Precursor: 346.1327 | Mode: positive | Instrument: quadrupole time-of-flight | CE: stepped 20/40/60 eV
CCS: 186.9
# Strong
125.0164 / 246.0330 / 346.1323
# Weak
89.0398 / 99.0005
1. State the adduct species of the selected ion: [M+H]+
2. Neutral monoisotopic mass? 345.1244
3. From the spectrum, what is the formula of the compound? C18H20ClN3O2
4. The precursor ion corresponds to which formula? C18H21ClN3O2+
5. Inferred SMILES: CN(C(=O)c1ccc(=O)n(Cc2ccccc2Cl)c1)C1CCNC1
